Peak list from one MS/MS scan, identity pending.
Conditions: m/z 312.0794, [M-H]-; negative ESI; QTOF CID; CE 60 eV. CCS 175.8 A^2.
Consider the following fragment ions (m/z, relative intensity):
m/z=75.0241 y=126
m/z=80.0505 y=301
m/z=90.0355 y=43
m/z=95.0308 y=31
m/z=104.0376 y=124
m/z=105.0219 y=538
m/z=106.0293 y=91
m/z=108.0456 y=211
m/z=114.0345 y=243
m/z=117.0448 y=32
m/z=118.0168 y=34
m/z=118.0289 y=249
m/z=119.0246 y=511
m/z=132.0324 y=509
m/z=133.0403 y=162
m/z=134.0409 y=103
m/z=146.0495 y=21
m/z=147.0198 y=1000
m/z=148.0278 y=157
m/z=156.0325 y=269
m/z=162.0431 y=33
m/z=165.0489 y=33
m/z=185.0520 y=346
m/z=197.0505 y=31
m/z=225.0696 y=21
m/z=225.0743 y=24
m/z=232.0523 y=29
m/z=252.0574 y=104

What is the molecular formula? C16H12FN3O3
What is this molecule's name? N-[3-(2-fluorophenyl)-1,2-oxazol-5-yl]-1-methyl-2-oxo-1,2-dihydropyridine-4-carboxamide
Identify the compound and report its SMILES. Cn1ccc(C(=O)Nc2cc(-c3ccccc3F)no2)cc1=O
